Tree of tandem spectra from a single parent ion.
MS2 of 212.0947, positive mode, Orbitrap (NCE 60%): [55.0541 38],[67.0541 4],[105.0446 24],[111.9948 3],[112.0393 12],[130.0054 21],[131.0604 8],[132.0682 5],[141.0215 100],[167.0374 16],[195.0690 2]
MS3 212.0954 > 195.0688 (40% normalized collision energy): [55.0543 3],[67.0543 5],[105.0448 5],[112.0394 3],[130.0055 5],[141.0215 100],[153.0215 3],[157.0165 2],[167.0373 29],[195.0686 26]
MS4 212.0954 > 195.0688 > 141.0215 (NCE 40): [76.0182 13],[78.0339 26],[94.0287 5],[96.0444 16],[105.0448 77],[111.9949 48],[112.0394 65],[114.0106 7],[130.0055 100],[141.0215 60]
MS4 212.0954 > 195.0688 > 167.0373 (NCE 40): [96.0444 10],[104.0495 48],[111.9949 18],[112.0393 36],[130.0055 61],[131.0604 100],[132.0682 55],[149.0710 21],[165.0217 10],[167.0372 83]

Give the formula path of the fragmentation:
C10H15ClN3+ -(H3N)-> C10H12ClN2+ -(C4H6)-> C6H6ClN2+
C10H15ClN3+ -(H3N)-> C10H12ClN2+ -(C2H4)-> C8H8ClN2+
{"adduct": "[M+H]+", "formula": "C10H14ClN3", "smiles": "NC1CCN(c2cccc(Cl)n2)CC1"}
